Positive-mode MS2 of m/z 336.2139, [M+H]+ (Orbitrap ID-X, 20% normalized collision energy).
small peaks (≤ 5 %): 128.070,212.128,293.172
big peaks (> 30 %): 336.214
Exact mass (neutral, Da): 335.2070. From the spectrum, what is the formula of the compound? C15H25N7O2. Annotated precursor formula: C15H26N7O2+. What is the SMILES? C1CN(c2nc(N3CCOCC3)nc(N3CCOCC3)n2)CCN1. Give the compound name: 2,4-Di(4-morpholinyl)-6-(1-piperazinyl)-1,3,5-triazine.
